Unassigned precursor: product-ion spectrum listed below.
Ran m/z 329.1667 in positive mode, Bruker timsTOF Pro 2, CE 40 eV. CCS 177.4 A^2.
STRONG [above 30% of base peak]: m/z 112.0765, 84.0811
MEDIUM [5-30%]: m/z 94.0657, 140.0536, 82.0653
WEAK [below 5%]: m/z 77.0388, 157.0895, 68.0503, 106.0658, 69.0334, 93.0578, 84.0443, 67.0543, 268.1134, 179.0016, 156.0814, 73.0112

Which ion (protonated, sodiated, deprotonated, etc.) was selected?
[M+H]+
Neutral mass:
328.1587
What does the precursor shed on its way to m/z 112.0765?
C13H12FNO
Based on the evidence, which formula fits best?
C19H21FN2O2
Index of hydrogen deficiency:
10
Does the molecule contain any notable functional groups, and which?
amide; secondary amine; benzene ring; piperidine; aryl fluoride
Canonical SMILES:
O=C(Nc1cccc(COc2cccc(F)c2)c1)C1CCNCC1
Name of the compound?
N-{3-[(3-fluorophenoxy)methyl]phenyl}piperidine-4-carboxamide
